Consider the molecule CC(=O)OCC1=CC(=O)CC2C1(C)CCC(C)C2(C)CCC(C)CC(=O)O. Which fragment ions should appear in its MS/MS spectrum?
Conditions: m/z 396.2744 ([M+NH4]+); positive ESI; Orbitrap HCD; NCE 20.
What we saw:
M/Z	intensity	label
99.0806	3	C6H11O+
159.1170	3	C12H15+
203.1435	5	C14H19O+
241.1957	3	C18H25+
255.2112	6	C19H27+
259.2053	4	C18H27O+
283.2061	22	C20H27O+
301.2166	90	C20H29O2+
319.2272	23	C20H31O3+
350.2683	3
361.2375	38	C22H33O4+
379.2484	100	C22H35O5+
